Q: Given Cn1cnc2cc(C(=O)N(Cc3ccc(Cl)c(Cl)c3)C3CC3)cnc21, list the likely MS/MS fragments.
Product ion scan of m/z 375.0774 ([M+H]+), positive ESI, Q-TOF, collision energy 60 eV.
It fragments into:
215.093:4[C11H11N4O+] 201.078:24[C10H9N4O+] 188.081:4 173.083:3[C9H9N4+] 160.087:15 158.977:6[C7H5Cl2+] 147.079:7 146.072:5 133.064:100 132.056:14[C7H6N3+] 106.053:4 105.045:5
CCS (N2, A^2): 186.7
